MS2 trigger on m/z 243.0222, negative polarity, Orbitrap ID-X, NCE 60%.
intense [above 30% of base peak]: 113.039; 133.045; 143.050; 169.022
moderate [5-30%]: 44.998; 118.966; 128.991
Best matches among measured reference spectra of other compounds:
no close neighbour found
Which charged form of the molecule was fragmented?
[M-H]-
Based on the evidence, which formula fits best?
C11H10ClFO3
Proposed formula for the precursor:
C11H9ClFO3-
Annotated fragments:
169.022 C9H7ClF-, 143.050 C10H7O-, 133.045 C9H6F-, 128.991 C6H3ClF-, 44.998 CHO2-
Key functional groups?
carboxylic acid, benzene ring, aryl fluoride, aryl chloride
Translate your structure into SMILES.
Fc1cc(C2OCCC2C(=O)O)ccc1Cl
